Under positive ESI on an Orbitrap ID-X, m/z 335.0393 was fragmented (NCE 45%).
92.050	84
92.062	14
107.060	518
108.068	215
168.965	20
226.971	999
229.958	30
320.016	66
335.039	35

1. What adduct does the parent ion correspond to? [M+H]+
2. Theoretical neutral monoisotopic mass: 334.0317
3. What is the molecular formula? C15H15BrN2O2
4. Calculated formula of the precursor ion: C15H16BrN2O2+
5. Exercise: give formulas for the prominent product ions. 320.016 C14H13BrN2O2+; 226.971 C9H8BrO2+; 108.068 C6H8N2+; 107.060 C6H7N2+; 92.050 C6H6N+
6. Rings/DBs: 9
7. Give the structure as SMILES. COc1c(C)cc(Br)cc1C(=O)NCc1cccnc1
